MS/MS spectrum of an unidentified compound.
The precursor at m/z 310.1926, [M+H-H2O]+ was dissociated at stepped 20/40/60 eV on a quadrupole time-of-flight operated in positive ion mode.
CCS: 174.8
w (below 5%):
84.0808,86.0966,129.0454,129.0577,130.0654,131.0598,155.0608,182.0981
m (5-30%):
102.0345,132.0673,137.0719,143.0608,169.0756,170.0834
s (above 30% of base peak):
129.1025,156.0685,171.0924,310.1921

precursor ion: C19H24N3O+
formula: C19H25N3O2
smiles: COC(=O)C1CCC(NCc2nc3ccccc3n2C2CC2)CC1
name: methyl 4-{[(1-cyclopropyl-1H-1,3-benzodiazol-2-yl)methyl]amino}cyclohexane-1-carboxylate
